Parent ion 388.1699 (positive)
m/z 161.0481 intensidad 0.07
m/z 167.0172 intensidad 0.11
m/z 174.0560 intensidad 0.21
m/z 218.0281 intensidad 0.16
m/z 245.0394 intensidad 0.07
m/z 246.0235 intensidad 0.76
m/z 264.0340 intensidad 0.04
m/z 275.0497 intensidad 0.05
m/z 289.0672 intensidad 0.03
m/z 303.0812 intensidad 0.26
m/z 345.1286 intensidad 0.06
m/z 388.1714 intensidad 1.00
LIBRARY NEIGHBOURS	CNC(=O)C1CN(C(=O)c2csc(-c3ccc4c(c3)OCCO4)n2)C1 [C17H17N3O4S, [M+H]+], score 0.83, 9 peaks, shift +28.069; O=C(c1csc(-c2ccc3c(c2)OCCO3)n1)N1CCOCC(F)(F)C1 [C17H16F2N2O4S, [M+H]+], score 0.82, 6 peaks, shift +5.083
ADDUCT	[M+H]+
CANDIDATE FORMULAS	C15H20F3N7O2 (-1.1 ppm), C20H25N3O3S (+2.5 ppm), C16H31ClFNO4S (-5.2 ppm), C25H25NOS (-7.9 ppm), C16H27ClN5O2P (+9.1 ppm); 95 CHNOPSFCl formulas within 10 ppm
FORMULA	C20H25N3O3S
SMILES	CCCN1CCCN(C(=O)c2csc(-c3ccc4c(c3)OCCO4)n2)CC1
INSTRUMENT	Bruker timsTOF Pro 2
COLLISION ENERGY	20/40/60 eV combined
CCS	187.3
